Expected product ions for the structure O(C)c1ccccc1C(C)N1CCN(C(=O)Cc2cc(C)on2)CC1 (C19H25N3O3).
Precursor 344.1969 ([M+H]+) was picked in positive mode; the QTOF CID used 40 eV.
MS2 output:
s (> 30 %) at m/z 105.071 [C8H9+]	135.081 [C9H11O+].
m (5–30 %) at m/z 79.055 [C6H7+]	87.092 [C4H11N2+]	103.055 [C8H7+]	124.040 [C6H6NO2+].
w (≤ 5 %) at m/z 77.039 [C6H5+]	120.058	210.124 [C10H16N3O2+].
CCS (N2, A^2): 177.6
